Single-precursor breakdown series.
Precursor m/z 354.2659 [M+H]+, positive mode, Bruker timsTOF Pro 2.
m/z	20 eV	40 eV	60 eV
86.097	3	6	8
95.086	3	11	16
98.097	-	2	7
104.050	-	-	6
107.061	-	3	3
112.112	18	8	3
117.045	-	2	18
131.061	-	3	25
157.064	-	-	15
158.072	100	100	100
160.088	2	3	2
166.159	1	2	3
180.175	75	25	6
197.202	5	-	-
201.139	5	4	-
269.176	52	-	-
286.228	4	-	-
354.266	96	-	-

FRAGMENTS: 269.176 C16H21N4+; 180.175 C12H22N+; 158.072 C9H8N3+; 157.064 C9H7N3+; 117.045 C7H5N2+; 112.112 C7H14N+; 95.086 C7H11+
FORMULA: C21H31N5
SMILES: c1ccc(C(NCC2(N3CCCCC3)CCCCC2)c2ncc[nH]2)cn1
